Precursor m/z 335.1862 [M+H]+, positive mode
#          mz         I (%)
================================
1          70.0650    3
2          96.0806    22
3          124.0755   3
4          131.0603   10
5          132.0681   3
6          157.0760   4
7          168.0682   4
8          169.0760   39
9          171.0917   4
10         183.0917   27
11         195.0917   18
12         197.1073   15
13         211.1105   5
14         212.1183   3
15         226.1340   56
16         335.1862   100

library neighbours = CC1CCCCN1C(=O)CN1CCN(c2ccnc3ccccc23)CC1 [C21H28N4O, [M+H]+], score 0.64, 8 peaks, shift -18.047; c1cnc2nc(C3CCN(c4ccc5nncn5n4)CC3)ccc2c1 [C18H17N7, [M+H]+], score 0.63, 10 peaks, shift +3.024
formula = C20H22N4O
fragments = 226.1340 C14H16N3+, 197.1073 C13H13N2+, 195.0917 C13H11N2+, 183.0917 C12H11N2+, 169.0760 C11H9N2+, 168.0682 C11H8N2+, 131.0603 C8H7N2+, 96.0806 C6H10N+
smiles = c1cnc2nc(C3CCN(Cc4cc(C5CC5)on4)CC3)ccc2c1
name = 2-{1-[(5-cyclopropyl-1,2-oxazol-3-yl)methyl]piperidin-4-yl}-1,8-naphthyridine
instrument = Orbitrap ID-X
collision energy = stepped or merged NCE 20/30/45/60
